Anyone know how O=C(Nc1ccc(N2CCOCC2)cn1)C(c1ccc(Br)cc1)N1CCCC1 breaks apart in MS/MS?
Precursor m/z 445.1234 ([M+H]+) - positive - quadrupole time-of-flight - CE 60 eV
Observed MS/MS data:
130.0777: 172 | 151.0878: 187 [C8H11N2O+] | 163.0867: 369 [C9H11N2O+] | 164.0946: 148 [C9H12N2O+] | 168.9650: 438 [C7H6Br+] | 178.0978: 793 [C9H12N3O+] | 182.0849: 140 [C12H10N2+] | 183.0911: 131 [C12H11N2+] | 195.9764: 97 [C8H7BrN+] | 238.0233: 999 [C11H13BrN+] | 261.0023: 233 [C12H10BrN2+] | 262.0098: 432 [C12H11BrN2+] | 266.1286: 126 [C16H16N3O+] | 267.1368: 129 | 346.0546: 849 [C16H17BrN3O+]
CCS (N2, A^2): 209.8
